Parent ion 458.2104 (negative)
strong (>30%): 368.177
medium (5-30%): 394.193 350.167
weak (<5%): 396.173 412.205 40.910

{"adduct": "[M+HCOO]-", "neutral_mass": "413.2122", "formula": "C21H28BN3O5", "fragments": "394.193 C21H25BN3O4-, 368.177 C19H23BN3O4-, 350.167 C19H21BN3O3-", "class": "Carboxylic acids and derivatives / Amino acids, peptides, and analogues", "name": "Delanzomib", "smiles": "CC(C)CC(NC(=O)C(NC(=O)c1cccc(-c2ccccc2)n1)C(C)O)B(O)O", "instrument": "Orbitrap ID-X", "collision_energy": "15% (normalized)"}
